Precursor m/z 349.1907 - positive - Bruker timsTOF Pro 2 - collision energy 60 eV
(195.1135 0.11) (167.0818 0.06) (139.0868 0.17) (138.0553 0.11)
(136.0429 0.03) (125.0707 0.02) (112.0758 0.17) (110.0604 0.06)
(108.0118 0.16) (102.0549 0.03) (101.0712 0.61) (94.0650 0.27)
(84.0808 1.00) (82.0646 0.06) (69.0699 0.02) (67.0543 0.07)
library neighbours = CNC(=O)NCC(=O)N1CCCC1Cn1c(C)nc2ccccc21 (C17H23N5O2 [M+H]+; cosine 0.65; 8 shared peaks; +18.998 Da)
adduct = [M+H]+
formula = C14H28N4O4S
fragments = 101.0712 C4H9N2O+; 94.0650 C6H8N+; 84.0808 C5H10N+
diagnostic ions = 84.0808 = tetrahydropyridinium (piperidine type)
smiles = CC(C)N(CCCNC(=O)C1CCCN(C(N)=O)C1)S(C)(=O)=O
